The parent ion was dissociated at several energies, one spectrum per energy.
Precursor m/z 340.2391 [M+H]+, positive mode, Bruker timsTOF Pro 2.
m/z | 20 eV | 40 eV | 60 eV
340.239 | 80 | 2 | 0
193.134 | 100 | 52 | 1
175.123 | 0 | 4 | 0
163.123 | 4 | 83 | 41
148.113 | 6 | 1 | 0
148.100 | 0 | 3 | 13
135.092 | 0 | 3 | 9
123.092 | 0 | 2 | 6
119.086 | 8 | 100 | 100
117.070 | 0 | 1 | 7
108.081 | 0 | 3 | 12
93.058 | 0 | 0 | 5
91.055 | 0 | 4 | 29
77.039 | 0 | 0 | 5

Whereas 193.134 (C11H17N2O+) is the most intense fragment under gentle conditions, 119.086 (C9H11+) prevails under harsh ones.
Assign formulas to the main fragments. 193.134 C11H17N2O+; 163.123 C10H15N2+; 148.100 C9H12N2+; 119.086 C9H11+; 108.081 C7H10N+; 91.055 C7H7+
Deduce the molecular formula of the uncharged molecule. C21H29N3O
Canonical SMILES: CCn1cnc2c1CCN(Cc1cc(C)ccc1C)C21CCOCC1
